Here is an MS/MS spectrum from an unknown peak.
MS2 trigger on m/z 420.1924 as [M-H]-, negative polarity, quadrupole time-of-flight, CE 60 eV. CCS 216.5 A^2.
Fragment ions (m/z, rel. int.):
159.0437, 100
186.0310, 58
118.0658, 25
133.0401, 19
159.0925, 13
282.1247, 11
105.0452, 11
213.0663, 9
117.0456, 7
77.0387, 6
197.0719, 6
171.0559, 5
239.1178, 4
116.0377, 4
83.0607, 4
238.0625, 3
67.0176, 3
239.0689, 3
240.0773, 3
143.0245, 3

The [M-H]- assignment implies a neutral mass of 420.1924 + 1.0073 = 421.1997 Da.
Formula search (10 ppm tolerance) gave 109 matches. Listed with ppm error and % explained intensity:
C24H27N3O4 -1.1 ppm, 100%
C18H28N7O3P +1.3 ppm, 100%
C17H24FN9O3 +2.5 ppm, 100%
C17H27N9O2S -2.8 ppm, 100%
Result: C24H27N3O4 (-1.1 ppm, RDBE 13). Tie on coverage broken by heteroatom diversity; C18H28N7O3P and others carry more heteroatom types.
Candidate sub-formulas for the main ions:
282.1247 C16H16N3O2-, loss of C8H10O2
213.0663 C12H9N2O2-, loss of C12H17NO2
186.0310 C9H4N3O2-, loss of C15H22O2
159.0925 C10H11N2-, loss of C14H15NO4
159.0437 C10H7O2-, loss of C14H19N3O2
118.0658 C8H8N-, loss of C16H18N2O4
117.0456 C7H5N2-, loss of C17H21NO4
Annotated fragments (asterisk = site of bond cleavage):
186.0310 *C(=O)Nc1ccc(-c2nc(*)no2)cc1
Verdict: 4-(benzyloxy)-N-{4-[3-(propan-2-yl)-1,2,4-oxadiazol-5-yl]phenyl}oxane-4-carboxamide, formula C24H27N3O4, SMILES CC(C)c1noc(-c2ccc(NC(=O)C3(OCc4ccccc4)CCOCC3)cc2)n1.
